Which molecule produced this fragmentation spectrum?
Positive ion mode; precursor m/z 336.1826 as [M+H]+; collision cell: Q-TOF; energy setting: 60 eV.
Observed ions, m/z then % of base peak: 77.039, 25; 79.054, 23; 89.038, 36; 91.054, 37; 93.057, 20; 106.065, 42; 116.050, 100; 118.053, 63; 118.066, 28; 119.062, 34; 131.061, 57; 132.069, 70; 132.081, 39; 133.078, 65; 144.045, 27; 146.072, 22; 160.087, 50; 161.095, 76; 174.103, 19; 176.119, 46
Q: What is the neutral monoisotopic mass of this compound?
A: 335.1746
Q: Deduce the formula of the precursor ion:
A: C19H22N5O+
Q: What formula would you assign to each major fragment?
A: 133.078 C8H9N2+, 132.069 C8H8N2+, 116.050 C8H6N+
Q: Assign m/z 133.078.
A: C8H9N2+
Q: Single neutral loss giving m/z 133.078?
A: C11H13N3O
Q: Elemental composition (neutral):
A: C19H21N5O
Q: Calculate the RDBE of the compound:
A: 12
Q: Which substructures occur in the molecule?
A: amide, aniline nitrogen, nitrile, benzene ring, pyrrolidine
Q: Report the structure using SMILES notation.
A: Cc1cc(C#N)ccc1C(=O)N1CCCC1c1ccc(N(C)C)nn1
